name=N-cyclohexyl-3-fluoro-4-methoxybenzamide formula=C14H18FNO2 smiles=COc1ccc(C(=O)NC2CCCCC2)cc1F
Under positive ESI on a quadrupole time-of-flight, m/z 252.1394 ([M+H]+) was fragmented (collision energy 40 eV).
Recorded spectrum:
# +++ [30-100%]
153.0352 [C8H6FO2+], 127.0559 [C7H8FO+], 112.0324 [C6H5FO+]
# ++ [5-30%]
170.0614 [C8H9FNO2+], 125.0402 [C7H6FO+], 95.0296 [C6H4F+], 83.0855 [C6H11+], 79.0542 [C6H7+], 77.0387 [C6H5+]
# + [0-5%]
152.0510 [C8H7FNO+], 110.0166 [C6H3FO+], 107.0491 [C7H7O+], 97.0449 [C6H6F+]
